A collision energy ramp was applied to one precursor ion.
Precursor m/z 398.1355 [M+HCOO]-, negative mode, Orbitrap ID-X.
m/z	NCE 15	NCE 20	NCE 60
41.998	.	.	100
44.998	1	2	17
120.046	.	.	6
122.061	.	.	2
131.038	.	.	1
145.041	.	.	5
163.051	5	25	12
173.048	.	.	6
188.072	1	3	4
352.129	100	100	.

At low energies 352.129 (C19H18N3O4-) dominates the spectrum; 41.998 (CNO-) does so at high energies.
Major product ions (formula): 352.129 C19H18N3O4-, 163.051 C8H7N2O2-, 41.998 CNO-. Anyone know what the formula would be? C19H19N3O4. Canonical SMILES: COc1cccc(N2CC(NC(=O)c3cccc(C(N)=O)c3)CC2=O)c1.
